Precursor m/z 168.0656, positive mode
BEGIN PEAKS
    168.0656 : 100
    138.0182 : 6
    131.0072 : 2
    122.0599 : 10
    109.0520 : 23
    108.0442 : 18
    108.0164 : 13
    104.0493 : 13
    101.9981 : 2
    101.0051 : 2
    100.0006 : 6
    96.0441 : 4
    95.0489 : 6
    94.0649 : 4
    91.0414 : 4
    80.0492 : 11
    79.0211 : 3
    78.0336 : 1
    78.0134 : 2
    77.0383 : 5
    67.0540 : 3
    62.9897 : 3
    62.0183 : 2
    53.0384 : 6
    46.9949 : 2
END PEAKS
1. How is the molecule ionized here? [M+H]+
2. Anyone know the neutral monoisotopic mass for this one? 167.0582
3. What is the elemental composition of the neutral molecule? C8H9NO3
4. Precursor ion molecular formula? C8H10NO3+
5. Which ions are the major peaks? 122.0599 C7H8NO+; 109.0520 C6H7NO+; 108.0442 C6H6NO+; 104.0493 C7H6N+; 96.0441 C5H6NO+; 94.0649 C6H8N+; 91.0414 C6H5N+; 80.0492 C5H6N+
6. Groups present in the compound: carboxylic acid, pyridine
7. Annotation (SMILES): O=C(O)CCc1ccc(=O)[nH]c1
8. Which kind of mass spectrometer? Orbitrap ID-X
9. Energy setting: merged NCE 20/45/60
